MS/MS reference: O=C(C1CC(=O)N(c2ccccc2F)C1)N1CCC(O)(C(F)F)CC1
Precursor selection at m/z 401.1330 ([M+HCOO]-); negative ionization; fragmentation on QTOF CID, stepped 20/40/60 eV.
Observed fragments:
strong (>30%): 355.1276 [C17H18F3N2O3-] 401.1326
medium (5-30%): 110.0407 [C6H5FN-] 204.0466 [C11H7FNO2-] 315.1165
weak (<5%): 188.0709 [C11H10NO2-] 204.0657
Ion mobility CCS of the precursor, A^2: 193.8
